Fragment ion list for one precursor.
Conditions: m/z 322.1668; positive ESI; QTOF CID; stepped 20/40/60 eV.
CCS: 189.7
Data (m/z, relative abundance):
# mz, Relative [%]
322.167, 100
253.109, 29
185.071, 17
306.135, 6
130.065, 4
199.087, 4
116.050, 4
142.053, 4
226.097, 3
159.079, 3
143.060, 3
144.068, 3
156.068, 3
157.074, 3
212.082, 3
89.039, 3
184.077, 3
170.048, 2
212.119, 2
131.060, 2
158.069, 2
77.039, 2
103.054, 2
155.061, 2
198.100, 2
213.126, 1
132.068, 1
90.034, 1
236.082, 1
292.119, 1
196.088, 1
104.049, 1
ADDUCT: [M+H]+
FORMULA: C18H19N5O
SMILES: Cc1ccc(Oc2ccc(Nc3ccnc(C(C)C)n3)cc2)nn1
